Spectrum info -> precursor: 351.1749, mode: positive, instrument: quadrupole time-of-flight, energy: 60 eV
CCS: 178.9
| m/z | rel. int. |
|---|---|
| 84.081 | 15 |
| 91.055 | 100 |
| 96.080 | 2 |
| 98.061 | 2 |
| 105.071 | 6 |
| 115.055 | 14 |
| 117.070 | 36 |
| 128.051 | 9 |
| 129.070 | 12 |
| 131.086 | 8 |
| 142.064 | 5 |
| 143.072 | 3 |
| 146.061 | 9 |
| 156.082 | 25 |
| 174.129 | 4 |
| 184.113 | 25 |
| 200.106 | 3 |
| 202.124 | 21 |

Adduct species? [M+H]+
Exact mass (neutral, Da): 350.1664
Which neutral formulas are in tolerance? C23H23FO2 (-1.7 ppm), C18H26N2O3S (+3.5 ppm), C18H23FN2O4 (+9.8 ppm); 50 CHNOPSFCl formulas within 10 ppm
Which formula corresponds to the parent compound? C18H26N2O3S
Parent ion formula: C18H27N2O3S+
Any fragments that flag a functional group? 91.055 = benzyl/tropylium, 84.081 = tetrahydropyridinium (piperidine type)
Structure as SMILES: c1ccc(CC2CCCCN2C(=O)NC2CCCS(=O)(=O)C2)cc1
